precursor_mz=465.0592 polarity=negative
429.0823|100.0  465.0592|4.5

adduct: [M+Cl]-
neutral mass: 430.0900
formula: C17H23ClN4O3S2
fragments: 429.0823 C17H22ClN4O3S2-
smiles: Cc1cc(NC(=O)C2CCN(S(=O)(=O)c3ccc(Cl)s3)CC2)n(C(C)C)n1
instrument: Orbitrap ID-X
collision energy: 15% (normalized)
